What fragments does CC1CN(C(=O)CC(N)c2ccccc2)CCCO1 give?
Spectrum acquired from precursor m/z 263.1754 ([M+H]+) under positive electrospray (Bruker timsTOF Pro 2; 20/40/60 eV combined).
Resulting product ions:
abundant (above 30% of base peak): 142.0875 [C7H12NO2+]. less abundant (5-30%): 84.0458 [C4H6NO+], 106.0663 [C7H8N+], 114.0925 [C6H12NO+], 131.0501 [C9H7O+], 158.1183 [C8H16NO2+], 246.1501 [C15H20NO2+]. low abundance (below 5%): 79.0558 [C6H7+], 86.0612 [C4H8NO+], 103.0551 [C8H7+], 116.1079 [C6H14NO+], 263.1765 [C15H23N2O2+].
Ion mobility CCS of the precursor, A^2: 165.0
